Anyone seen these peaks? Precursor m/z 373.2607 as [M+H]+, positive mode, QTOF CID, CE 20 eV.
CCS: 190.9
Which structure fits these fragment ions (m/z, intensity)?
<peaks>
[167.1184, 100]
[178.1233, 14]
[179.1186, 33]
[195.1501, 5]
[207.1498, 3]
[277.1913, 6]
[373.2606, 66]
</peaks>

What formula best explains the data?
C21H32N4O2
Substructure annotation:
urea; pyrrolidine; pyrazole
Inferred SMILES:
c1cc(C2OCCC2CNC(=O)N2CC3C4CCC(C4)C3(C)C2)n(CC)n1
